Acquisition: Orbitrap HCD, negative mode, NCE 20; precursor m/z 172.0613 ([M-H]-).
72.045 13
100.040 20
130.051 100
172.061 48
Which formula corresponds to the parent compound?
C7H11NO4
Which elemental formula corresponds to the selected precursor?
C7H10NO4-
Neutral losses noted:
C2H2O (ketene) to 130.051
Class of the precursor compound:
Carboxylic acids and derivatives / Amino acids, peptides, and analogues
Identify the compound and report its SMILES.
CC(=O)N1CC(O)CC1C(=O)O
